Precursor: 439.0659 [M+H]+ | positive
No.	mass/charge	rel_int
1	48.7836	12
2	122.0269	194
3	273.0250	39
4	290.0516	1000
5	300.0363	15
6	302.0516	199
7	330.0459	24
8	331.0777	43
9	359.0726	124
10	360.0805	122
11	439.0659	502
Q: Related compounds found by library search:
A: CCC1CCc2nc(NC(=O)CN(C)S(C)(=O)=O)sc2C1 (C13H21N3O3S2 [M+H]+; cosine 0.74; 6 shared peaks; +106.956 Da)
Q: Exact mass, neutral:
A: 438.0587
Q: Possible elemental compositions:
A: C18H19ClN4O3S2 (-0.2 ppm), C18H11ClN8O4 (-1.3 ppm), C16H23O8PS2 (+3.3 ppm), C21H10ClF3N6 (-4.9 ppm), C24H8F2N4O3 (+5.0 ppm); 181 CHNOPSFCl formulas within 5 ppm
Q: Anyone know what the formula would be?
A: C18H19ClN4O3S2
Q: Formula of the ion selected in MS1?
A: C18H20ClN4O3S2+
Q: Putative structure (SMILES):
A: Cc1cc(Cl)cc2sc(N(Cc3ccccn3)C(=O)CN(C)S(C)(=O)=O)nc12
Q: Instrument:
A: Orbitrap ID-X
Q: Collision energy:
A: NCE 20
